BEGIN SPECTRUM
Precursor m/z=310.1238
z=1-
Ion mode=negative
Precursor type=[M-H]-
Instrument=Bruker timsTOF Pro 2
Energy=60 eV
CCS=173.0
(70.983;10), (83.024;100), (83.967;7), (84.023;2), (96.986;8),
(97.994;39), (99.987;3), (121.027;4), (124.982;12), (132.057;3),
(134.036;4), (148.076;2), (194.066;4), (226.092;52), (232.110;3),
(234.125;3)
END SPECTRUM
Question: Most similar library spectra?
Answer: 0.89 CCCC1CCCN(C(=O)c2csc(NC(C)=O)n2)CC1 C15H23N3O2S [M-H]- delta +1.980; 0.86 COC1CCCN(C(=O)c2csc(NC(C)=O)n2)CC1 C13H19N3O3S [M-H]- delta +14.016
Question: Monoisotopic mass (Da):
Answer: 311.1304
Question: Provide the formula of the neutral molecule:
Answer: C14H21N3O3S
Question: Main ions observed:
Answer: 194.066 C10H12NOS-; 124.982 C4HN2OS-; 96.986 C3HN2S-
Question: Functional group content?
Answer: amide, methoxy, thiazole
Question: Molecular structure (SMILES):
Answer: COCC1CCCCN(C(=O)c2csc(NC(C)=O)n2)C1
